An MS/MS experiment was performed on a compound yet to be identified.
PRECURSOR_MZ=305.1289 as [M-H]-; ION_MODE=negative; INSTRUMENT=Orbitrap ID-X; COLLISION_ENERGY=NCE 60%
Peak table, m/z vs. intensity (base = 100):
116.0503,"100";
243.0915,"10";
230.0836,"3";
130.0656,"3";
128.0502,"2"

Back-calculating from [M-H]-, 305.1289 + 1.0073 yields a neutral mass of 306.1362 Da.
5 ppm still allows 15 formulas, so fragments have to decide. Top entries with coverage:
C19H18N2O2 -2.1 ppm, 100%
C10H20FN6O2P -2.5 ppm, 100%
C12H15FN8O +2.9 ppm, 100%
Tie-break: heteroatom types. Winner C19H18N2O2 (-2.1 ppm, RDBE 12); runner-up C12H15FN8O needs more element kinds.
MS2 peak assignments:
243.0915 C17H11N2-, loss of C2H6O2
130.0656 C9H8N-, loss of C10H9NO2
116.0503 C8H6N-, loss of C11H11NO2
Identify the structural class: Indoles
The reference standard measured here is Fusarindole B, C19H18N2O2, c1ccc2[nH]cc(C(c3c[nH]c4ccccc34)C(O)CO)c2c1.
